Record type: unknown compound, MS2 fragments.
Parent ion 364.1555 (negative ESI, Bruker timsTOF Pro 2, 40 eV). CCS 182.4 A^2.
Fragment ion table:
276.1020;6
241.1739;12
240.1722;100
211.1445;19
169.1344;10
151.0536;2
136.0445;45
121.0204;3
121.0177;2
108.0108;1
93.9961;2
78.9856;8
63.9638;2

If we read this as [M+HCOO]-, the neutral should be 364.1555 - 44.9982 = 319.1573 Da.
Candidates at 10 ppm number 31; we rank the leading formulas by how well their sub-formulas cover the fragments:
C13H25N3O4S +2.3 ppm, 100%
C14H26FN3S2 +6.5 ppm, 99%
C13H22FN3O5 +9.2 ppm, 98%
C11H22FN7OS -5.5 ppm, 97%
C13H26ClN5S -7.7 ppm, 97%
Equally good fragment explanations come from C13H25N3O4S and C14H26FN3S2. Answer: C13H25N3O4S, with +2.3 ppm error and RDBE 3.
With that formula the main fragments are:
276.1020 C10H18N3O4S-, loss of C4H8O2
240.1722 C12H22N3O2-, loss of C2H4O4S
211.1445 C11H19N2O2-, loss of C3H7NO4S
169.1344 C9H17N2O-, loss of C5H9NO5S
136.0445 C4H10NO2S-, loss of C10H16N2O4
78.9856 CH3O2S-, loss of C13H23N3O4
Structure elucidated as CC(C)N(CCCNC(=O)C1CCC(=O)NC1)S(C)(=O)=O; its formula is C13H25N3O4S.
